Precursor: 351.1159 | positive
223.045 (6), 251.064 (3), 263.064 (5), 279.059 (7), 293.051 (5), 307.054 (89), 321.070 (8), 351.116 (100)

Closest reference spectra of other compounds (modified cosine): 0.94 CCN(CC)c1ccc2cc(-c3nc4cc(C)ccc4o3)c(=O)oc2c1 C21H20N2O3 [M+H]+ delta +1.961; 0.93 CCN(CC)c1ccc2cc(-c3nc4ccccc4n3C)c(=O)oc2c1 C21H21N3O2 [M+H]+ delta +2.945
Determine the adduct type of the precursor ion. [M+H]+
Formula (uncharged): C20H18N2O2S
Which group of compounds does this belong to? Phenylpropanoids and polyketides > Coumarins and derivatives
What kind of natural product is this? Shikimates and Phenylpropanoids / Coumarins
Present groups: aniline nitrogen; benzene ring; thiazole
Annotation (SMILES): CCN(CC)c1ccc2cc(-c3nc4ccccc4s3)c(=O)oc2c1
Name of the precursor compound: Coumarin 6
Give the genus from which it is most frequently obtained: Ferula
Instrument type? Orbitrap ID-X
Which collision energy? stepped or merged NCE 20/60
